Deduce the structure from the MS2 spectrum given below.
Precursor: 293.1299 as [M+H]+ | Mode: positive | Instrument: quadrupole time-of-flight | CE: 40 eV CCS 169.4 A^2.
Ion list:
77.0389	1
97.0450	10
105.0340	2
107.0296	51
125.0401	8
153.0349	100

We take [M+H]+, so the intact neutral weighs 293.1299 - 1.0073 = 292.1226 Da.
Accurate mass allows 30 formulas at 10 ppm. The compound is C15H17FN2O3 (+1.0 ppm, 8 rings plus double bonds).
Fragment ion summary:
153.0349 C8H6FO2+, loss of C7H12N2O
125.0401 C7H6FO+, loss of C8H12N2O2
107.0296 C7H4F+, loss of C8H14N2O3
97.0450 C6H6F+, loss of C9H12N2O3
Substructure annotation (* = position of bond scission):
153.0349 *C(=O)c1ccc(CO)c(F)c1
125.0401 *c1ccc(CO)c(F)c1
107.0296 *Cc1ccc(*)cc1F
97.0450 *c1ccc(*)c(F)c1
Annotation: C1CC2C(=O)NCC2N(C(=O)c2ccc(CO)c(F)c2)C1, C15H17FN2O3
